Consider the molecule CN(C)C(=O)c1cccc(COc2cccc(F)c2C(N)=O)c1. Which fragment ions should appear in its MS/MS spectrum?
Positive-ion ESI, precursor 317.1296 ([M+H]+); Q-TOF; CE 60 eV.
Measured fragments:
**+++ [>30%]** 91.055 [C7H7+]
**++ [5-30%]** 65.039; 119.050
**+ [<5%]** 89.039 [C7H5+]; 90.047 [C7H6+]
